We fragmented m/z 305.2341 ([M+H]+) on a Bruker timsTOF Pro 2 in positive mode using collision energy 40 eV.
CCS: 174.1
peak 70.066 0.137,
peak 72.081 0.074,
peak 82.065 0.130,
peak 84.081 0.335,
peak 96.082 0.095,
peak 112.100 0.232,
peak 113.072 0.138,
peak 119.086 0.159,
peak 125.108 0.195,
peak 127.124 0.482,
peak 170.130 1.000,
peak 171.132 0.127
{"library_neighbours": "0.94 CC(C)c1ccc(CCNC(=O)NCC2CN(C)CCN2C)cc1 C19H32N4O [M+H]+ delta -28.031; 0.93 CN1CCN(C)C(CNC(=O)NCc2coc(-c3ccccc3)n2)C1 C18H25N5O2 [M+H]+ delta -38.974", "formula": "C17H28N4O", "fragments": "170.130 C8H16N3O+, 127.124 C7H15N2+, 84.081 C5H10N+", "smiles": "CCc1ccccc1CNC(=O)NCC1CN(C)CCN1C"}
